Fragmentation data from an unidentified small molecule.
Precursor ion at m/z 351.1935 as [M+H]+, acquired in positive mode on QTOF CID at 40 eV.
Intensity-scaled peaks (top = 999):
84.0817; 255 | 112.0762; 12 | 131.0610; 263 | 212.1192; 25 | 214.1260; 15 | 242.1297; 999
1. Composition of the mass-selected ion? C19H23N6O+
2. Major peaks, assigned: 242.1297 C14H16N3O+, 131.0610 C8H7N2+, 84.0817 C5H10N+
3. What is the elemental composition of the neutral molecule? C19H22N6O
4. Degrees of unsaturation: 12
5. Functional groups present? amide; benzene ring; pyrrolidine; pyrazole
6. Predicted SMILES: O=C(Cc1ccc2[nH]ncc2c1)N1CCCC1Cn1cc(C2CC2)nn1
7. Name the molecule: 1-[(2S)-2-[(4-cyclopropyl-1H-1,2,3-triazol-1-yl)methyl]pyrrolidin-1-yl]-2-(1H-indazol-5-yl)ethan-1-one
